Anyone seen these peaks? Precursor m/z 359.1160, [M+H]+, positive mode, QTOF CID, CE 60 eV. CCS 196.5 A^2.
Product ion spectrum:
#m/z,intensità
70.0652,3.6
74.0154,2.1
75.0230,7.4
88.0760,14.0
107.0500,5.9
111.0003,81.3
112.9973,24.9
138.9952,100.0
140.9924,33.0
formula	C19H19ClN2O3
smiles	O=C(Nc1ccc(CC(=O)N2CCOCC2)cc1)c1cccc(Cl)c1
